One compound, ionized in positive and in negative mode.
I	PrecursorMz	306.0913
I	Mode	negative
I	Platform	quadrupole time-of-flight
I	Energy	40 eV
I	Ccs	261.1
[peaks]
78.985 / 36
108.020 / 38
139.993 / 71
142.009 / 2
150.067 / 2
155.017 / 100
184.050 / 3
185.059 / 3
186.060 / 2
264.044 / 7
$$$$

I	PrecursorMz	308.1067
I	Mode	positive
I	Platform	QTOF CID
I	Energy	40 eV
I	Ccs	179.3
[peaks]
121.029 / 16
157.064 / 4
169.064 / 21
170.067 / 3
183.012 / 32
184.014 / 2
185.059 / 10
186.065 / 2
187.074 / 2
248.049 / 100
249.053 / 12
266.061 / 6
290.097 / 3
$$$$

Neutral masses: 307.0986 from 306.0913 as [M-H]-, 307.0994 from 308.1067 as [M+H]+.
Q: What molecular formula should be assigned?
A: C14H17N3O3S
Q: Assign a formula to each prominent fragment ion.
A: from the [M+H]+ precursor, 290.097 C14H16N3O2S+; 266.061 C11H12N3O3S+; 248.049 C11H10N3O2S+; 183.012 C8H7O3S+
Q: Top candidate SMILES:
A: c1cc(C(=O)Nc2ccn(C(C)C)n2)ccc1S(C)(=O)=O
